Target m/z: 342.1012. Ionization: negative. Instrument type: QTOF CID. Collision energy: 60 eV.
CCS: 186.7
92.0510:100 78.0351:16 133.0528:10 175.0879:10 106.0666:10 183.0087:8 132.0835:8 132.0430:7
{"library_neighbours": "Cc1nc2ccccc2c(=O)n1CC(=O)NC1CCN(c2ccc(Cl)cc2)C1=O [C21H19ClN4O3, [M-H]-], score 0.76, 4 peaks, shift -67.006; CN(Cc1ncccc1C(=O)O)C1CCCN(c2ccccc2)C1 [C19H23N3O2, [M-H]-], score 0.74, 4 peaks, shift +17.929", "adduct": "[M-H]-", "formula": "C18H18ClN3O2", "groups": "amide; lactam; benzene ring; pyridine; aryl chloride", "smiles": "O=C(CCc1ccncc1)NC1CCN(c2cccc(Cl)c2)C1=O", "name": "N-[1-(3-chlorophenyl)-2-oxopyrrolidin-3-yl]-3-(pyridin-4-yl)propanamide"}
